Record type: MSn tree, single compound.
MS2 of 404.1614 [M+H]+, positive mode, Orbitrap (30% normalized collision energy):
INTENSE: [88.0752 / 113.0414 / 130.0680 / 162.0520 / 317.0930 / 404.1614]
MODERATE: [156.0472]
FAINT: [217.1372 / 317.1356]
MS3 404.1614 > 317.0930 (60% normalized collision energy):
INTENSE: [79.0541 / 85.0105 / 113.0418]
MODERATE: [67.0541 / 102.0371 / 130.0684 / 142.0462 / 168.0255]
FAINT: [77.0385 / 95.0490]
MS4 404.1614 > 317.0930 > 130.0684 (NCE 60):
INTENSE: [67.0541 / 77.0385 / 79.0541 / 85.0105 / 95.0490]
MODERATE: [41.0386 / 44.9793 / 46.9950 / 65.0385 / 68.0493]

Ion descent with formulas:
C18H25F3N3O2S+ -(C4H9NO)-> C14H16F3N2OS+ -(C8H4F3NO)-> C6H12NS+
{"formula": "C18H24F3N3O2S", "smiles": "O=C(NCC1(N2CCOCC2)CCSCC1)Nc1ccccc1C(F)(F)F"}
